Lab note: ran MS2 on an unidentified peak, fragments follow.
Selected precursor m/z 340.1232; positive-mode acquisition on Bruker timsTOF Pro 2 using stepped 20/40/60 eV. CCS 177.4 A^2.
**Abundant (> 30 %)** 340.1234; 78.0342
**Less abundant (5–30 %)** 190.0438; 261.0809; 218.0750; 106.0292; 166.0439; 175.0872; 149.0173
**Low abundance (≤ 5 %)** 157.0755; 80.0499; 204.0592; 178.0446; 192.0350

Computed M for [M+H]+: 340.1232 - 1.0073 = 339.1159
Tolerance 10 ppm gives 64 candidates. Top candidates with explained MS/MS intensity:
C17H17N5OS +1.6 ppm, 100%
C14H18FN5O2S -1.8 ppm, 100%
C16H19ClFN3O2 +2.8 ppm, 100%
C14H15F2N5O3 +4.8 ppm, 100%
Tie-break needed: C17H17N5OS = C14H15F2N5O3 on fragment coverage. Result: C17H17N5OS (+1.6 ppm, RDBE 12).
Breaking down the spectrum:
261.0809 C12H13N4OS+, loss of C5H5N
218.0750 C11H12N3S+, loss of C6H6N2O
190.0438 C9H8N3S+, loss of C8H10N2O
106.0292 C6H4NO+, loss of C11H14N4S
78.0342 C5H4N+, loss of C12H14N4OS
Matched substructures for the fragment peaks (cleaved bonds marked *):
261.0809 *C(=O)N1CCC(Nc2ncnc3scc(C)c23)C1
218.0750 *CCC(C*)Nc1ncnc2scc(C)c12
106.0292 *C(=O)c1ccccn1
78.0342 *c1ccccn1
Candidate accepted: C(=O)(c1ccccn1)N1CCC(Nc2ncnc3scc(C)c23)C1, C17H17N5OS.
Because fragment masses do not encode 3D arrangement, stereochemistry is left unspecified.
